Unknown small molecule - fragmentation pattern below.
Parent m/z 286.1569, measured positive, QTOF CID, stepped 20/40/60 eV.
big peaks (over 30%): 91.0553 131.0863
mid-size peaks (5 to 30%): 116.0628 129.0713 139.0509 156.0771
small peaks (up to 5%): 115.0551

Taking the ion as [M+H]+, the neutral mass is 286.1569 - 1.0073 = 285.1496 Da.
Mass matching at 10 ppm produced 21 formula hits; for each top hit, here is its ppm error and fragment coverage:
C13H20FN3O3 +2.6 ppm, 96%
C13H23N3O2S -5.2 ppm, 96%
C16H19N3O2 +6.7 ppm, 100%
C11H20ClN7 +9.7 ppm, 96%
Fragment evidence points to C16H19N3O2; deviation +6.7 ppm, 9 rings plus double bonds.
Assigned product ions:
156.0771 C6H10N3O2+, loss of C10H10
139.0509 C6H7N2O2+, loss of C10H13N
131.0863 C10H11+, loss of C6H9N3O2
116.0628 C9H8+, loss of C7H12N3O2
91.0553 C7H7+, loss of C9H13N3O2; benzyl/tropylium
Which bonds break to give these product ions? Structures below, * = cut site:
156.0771 *NC(=O)CCc1nnc(C)o1
139.0509 *C(=O)CCc1nnc(C)o1
131.0863 *C1CCCc2ccccc21
116.0628 *CCCc1ccccc1*
Conclusion: 3-(5-methyl-1,3,4-oxadiazol-2-yl)-N-[(1R)-1,2,3,4-tetrahydronaphthalen-1-yl]propanamide, C16H19N3O2, Cc1nnc(CCC(=O)NC2CCCc3ccccc32)o1.
Caveat: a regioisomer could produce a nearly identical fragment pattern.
